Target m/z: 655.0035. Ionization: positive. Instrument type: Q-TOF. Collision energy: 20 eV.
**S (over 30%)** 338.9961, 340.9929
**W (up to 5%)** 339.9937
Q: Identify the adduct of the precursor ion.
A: [2M+Na]+
Q: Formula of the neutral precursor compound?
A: C11H13BrN2O4
Q: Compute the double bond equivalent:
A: 6
